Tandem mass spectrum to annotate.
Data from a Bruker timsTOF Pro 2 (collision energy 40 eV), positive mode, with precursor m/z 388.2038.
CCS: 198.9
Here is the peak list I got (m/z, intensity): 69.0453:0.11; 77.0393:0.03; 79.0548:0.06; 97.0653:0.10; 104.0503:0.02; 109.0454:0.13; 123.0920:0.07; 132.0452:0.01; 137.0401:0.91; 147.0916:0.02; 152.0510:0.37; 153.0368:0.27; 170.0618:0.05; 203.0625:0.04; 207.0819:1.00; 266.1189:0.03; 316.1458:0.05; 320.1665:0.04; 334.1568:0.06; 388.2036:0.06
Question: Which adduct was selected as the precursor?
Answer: [M+H]+
Question: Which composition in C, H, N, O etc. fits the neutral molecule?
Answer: C21H26FN3O3
Question: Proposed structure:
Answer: O=C(NC1CC(Cn2ccnc2)CC1O)c1ccc(F)c(COCC2CC2)c1
